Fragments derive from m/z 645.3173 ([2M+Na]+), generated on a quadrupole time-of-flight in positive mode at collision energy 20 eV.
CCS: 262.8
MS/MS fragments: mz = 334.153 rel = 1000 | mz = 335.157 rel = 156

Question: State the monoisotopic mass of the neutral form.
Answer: 311.1634
Question: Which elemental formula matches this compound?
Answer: C18H21N3O2
Question: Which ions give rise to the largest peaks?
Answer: 334.153 C18H21N3NaO2+
